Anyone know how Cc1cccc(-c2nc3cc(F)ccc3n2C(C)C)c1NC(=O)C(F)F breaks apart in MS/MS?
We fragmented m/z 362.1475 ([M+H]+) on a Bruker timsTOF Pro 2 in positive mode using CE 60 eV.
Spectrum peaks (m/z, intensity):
dominant, >30%: [252.0937 [C15H11FN3+]]
intermediate, 5-30%: [110.0404; 224.0750 [C14H9FN2+]; 240.0936 [C14H11FN3+]; 241.1015; 251.0858; 262.0782; 302.0907 [C16H11F3N3+]]
Collision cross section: 177.2
